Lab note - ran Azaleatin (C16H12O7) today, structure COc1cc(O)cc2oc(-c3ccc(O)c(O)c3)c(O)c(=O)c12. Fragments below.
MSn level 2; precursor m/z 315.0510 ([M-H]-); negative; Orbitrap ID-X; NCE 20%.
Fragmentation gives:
x=315.0501 y=999
x=193.0133 y=110
x=165.0185 y=98
